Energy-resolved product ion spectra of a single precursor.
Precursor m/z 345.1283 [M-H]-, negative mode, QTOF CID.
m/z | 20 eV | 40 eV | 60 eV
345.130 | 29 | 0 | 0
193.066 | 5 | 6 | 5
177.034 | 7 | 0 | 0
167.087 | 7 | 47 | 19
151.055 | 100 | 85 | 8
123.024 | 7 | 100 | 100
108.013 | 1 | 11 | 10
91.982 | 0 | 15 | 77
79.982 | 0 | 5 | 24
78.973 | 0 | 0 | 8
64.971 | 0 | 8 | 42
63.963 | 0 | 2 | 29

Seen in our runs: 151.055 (C4H11N2O2S-) tops the low-energy scan, 123.024 (C2H7N2O2S-) tops the high-energy scan.
MolecularFormula:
C18H22N2O3S
Connectivity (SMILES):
O=C(Cc1ccc(-c2ccccc2)cc1)NCCNS(=O)(=O)CC
